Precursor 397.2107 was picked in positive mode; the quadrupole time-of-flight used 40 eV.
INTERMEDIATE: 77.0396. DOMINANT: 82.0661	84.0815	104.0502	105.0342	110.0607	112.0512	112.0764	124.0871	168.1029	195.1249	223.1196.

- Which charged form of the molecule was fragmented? [M+H]+
- Proposed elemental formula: C19H24N8O2
- Which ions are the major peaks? 223.1196 C10H15N4O2+; 195.1249 C9H15N4O+; 124.0871 C6H10N3+; 112.0764 C6H10NO+; 112.0512 C4H6N3O+; 110.0607 C6H8NO+; 84.0815 C5H10N+; 82.0661 C5H8N+
- Anything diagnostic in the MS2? 84.0815 = tetrahydropyridinium (piperidine type); 77.0396 = phenyl
- Functional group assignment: amide; benzene ring; piperidine
- What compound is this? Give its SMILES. CC(C(=O)N1CCC(c2nc(N(C)C)no2)CC1)n1nnc(-c2ccccc2)n1
